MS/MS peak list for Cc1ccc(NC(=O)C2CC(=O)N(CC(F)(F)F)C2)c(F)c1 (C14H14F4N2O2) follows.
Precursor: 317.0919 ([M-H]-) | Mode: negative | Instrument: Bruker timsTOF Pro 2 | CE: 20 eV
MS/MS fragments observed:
M/Z:
124.0579 132.0457 158.0612 160.0215 172.0764 180.0281 186.0564 206.0629 209.0723 211.0876 237.0673 257.0734 277.0800 297.0861 317.0927
RelativeIntensity:
0.02 0.36 0.04 0.05 0.08 0.11 0.06 0.30 0.06 0.04 0.06 0.17 0.09 0.42 1.00
assignment:
- [C8H6NO-] [C10H8NO-] [C6H4F2NO2-] [C11H10NO-] [C6H5F3NO2-] [C11H8NO2-] [C11H9FNO2-] [C13H9N2O-] [C13H11N2O-] - [C14H10FN2O2-] [C14H11F2N2O2-] [C14H12F3N2O2-] [C14H13F4N2O2-]
